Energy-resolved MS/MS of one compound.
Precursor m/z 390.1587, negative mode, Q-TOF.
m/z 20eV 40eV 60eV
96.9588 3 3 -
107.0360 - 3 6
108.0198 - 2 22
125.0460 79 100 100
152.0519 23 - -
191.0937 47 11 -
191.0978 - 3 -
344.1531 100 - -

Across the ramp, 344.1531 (C17H19FN5O2-) is the base peak at the low end and 125.0460 (C4H5N4O-) at the high end.
What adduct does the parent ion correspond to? [M+HCOO]-
Which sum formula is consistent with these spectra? C17H20FN5O2
Annotated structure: c1(N)c(C(N)=O)ncn1C1CCN(C(=O)c2cccc(C)c2F)CC1
Can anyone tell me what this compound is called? 5-amino-1-[1-(2-fluoro-3-methylbenzoyl)piperidin-4-yl]-1H-imidazole-4-carboxamide
